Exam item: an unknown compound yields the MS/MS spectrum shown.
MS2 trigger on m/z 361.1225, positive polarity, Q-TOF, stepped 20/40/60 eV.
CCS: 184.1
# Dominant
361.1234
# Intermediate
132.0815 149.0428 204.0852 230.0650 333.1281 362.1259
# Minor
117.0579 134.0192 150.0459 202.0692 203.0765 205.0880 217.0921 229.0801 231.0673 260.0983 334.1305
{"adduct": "[M+H]+", "neutral_mass": "360.1144", "fragments": "333.1281 C17H21N2O3S+, 230.0650 C13H12NOS+, 204.0852 C12H14NS+, 202.0692 C12H12NS+", "formula": "C18H20N2O4S", "rdbe": "10", "smiles": "Cc1ccc(-c2nc(C)c(C(=O)N3CCOC(C(=O)O)C3)s2)c(C)c1"}
